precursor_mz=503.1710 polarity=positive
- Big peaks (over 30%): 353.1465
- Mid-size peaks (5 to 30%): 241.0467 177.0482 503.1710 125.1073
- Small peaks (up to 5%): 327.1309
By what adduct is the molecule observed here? [M+H]+. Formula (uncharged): C23H30N6OS3. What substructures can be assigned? amide, tertiary amine, thioether, benzene ring, pyridine, piperazine, imidazole. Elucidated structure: CSc1cc(C)nc(SC)c1NC(=O)CN1CCN(CCSc2nc3ccccc3[nH]2)CC1. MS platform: Orbitrap ID-X. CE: NCE 20.
